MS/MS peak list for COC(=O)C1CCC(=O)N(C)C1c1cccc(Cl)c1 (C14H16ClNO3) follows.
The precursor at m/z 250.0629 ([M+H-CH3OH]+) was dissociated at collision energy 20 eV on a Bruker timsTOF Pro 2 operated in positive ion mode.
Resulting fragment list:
154.040, 4 | 177.010, 64 "C10H6ClO+" | 191.027, 49 "C11H8ClO+" | 219.022, 100 "C12H8ClO2+"
Ion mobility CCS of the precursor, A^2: 151.8
